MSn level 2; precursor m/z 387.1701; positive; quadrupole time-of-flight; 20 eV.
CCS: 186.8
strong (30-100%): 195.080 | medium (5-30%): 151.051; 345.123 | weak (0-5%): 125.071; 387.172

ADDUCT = [M+H]+
NEUTRAL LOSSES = C3H6 (propene) to 345.123
FORMULA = C16H26N4O5S
GROUPS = sulfonamide, urea, pyridine, morpholine
SMILES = Cc1cnc(OC(C)C)c(NC(=O)N2CCOCC2CNS(C)(=O)=O)c1
NAME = 3-(methanesulfonamidomethyl)-N-[5-methyl-2-(propan-2-yloxy)pyridin-3-yl]morpholine-4-carboxamide
